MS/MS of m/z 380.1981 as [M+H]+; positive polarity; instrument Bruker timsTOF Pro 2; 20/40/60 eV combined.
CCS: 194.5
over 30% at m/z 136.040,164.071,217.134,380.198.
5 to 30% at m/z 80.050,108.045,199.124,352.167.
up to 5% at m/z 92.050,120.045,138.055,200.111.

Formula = C22H25N3O3
Smiles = CCOc1nc(C)ccc1C(=O)N1CCC(C2C(=O)Nc3ccccc32)CC1
